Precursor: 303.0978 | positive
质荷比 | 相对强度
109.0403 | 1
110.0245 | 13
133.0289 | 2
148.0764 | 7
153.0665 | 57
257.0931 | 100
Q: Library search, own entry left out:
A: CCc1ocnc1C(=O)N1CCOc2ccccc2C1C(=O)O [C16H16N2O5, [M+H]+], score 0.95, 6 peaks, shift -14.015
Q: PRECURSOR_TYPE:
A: [M+H]+
Q: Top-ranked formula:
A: C15H14N2O5
Q: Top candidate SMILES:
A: Cc1ocnc1C(=O)N1CCOc2ccccc2C1C(=O)O
Q: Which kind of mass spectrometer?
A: Bruker timsTOF Pro 2
Q: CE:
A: 20 eV
Q: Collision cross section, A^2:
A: 162.6
